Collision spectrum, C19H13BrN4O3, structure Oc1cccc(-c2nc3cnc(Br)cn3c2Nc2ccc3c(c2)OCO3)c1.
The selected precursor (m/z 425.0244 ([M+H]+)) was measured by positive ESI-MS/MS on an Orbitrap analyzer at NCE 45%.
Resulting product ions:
strong (>30%): 277.9924
medium (5-30%): 136.0392 183.9505 201.9610
weak (<5%): 174.9501 275.9768 425.0240
